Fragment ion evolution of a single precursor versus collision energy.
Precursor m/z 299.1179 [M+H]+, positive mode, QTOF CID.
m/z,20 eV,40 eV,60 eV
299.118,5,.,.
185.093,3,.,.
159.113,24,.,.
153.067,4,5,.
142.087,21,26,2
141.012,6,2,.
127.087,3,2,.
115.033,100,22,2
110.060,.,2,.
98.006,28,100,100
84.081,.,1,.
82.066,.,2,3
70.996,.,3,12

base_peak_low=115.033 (C4H7N2S+); base_peak_high=98.006 (C4H4NS+)
Major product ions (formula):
159.113 C7H15N2O2+; 142.087 C7H12NO2+; 115.033 C4H7N2S+; 98.006 C4H4NS+
What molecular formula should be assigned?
C12H18N4O3S
Structure, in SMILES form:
COC(=O)N1CCCC(NC(=O)NCc2cscn2)C1
